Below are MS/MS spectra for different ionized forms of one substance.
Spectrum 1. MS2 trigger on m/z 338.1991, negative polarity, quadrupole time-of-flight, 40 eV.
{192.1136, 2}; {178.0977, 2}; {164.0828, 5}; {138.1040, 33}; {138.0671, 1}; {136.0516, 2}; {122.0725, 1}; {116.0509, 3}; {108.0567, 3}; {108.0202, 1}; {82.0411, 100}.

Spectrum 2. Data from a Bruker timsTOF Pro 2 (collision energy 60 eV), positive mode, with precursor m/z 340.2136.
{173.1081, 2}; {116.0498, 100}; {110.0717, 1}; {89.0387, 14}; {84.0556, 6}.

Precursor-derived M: 339.2064 from 338.1991 as [M-H]-; 339.2063 from 340.2136 as [M+H]+.
formula: C19H25N5O
fragments: from the [M+H]+ precursor, 116.0498 C8H6N+; 89.0387 C7H5+; 84.0556 C3H6N3+
smiles: CCC(C)n1nccc1NC(=O)C(C)N(C)Cc1cccc(C#N)c1
